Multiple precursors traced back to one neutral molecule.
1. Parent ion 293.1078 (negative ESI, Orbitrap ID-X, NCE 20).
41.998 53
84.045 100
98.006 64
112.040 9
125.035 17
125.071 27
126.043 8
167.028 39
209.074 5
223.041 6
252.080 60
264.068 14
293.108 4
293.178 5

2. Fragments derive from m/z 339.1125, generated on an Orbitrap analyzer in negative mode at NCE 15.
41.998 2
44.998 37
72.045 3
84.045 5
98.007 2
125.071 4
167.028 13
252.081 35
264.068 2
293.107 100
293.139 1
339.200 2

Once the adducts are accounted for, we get 294.1151 from 293.1078 as [M-H]-, 294.1143 from 339.1125 as [M+HCOO]-.
formula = C13H18N4O2S
fragments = from the [M-H]- precursor, 167.028 C7H7N2OS-; 125.071 C6H9N2O-; 98.006 C4H4NS-; 84.045 C4H6NO-; 41.998 CNO-
smiles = c1(C(C)NC(=O)Nc2c(C)noc2CC)ncc(C)s1
